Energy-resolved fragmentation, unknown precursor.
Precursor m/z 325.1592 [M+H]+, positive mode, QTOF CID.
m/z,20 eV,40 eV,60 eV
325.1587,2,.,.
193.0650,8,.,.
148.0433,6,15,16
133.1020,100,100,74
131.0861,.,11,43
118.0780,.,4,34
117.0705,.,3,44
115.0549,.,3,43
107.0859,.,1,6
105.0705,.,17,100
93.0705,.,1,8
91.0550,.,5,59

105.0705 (C8H9+) becomes the base peak at high energy, while 133.1020 (C10H13+) holds that role at low energy.
FRAGMENTS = 148.0433 C5H10NO2S+; 133.1020 C10H13+; 131.0861 C10H11+; 118.0780 C9H10+; 117.0705 C9H9+; 115.0549 C9H7+; 105.0705 C8H9+; 91.0550 C7H7+
FORMULA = C16H24N2O3S
SMILES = Cc1cc(C)cc(C(C)NC(=O)CN2CCS(=O)(=O)CC2)c1
